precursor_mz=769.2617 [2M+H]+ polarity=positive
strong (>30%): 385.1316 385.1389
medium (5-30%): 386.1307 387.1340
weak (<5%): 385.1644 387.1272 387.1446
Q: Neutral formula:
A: C19H20N4O3S
Q: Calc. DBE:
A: 12
Q: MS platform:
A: Bruker timsTOF Pro 2
Q: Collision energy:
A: 20 eV
Q: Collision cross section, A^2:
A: 257.1
